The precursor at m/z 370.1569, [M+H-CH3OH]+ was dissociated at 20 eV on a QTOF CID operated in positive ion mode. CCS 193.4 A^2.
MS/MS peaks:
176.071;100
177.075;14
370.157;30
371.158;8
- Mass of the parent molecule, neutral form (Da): 401.1751
- Candidate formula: C21H24FN3O4
- Loss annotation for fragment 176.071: C10H11FN2O
- Predicted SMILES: CCCc1c(C(=O)Nc2ccc(F)c(N3CCCC3=O)c2)[nH]c(C)c1C(=O)OC
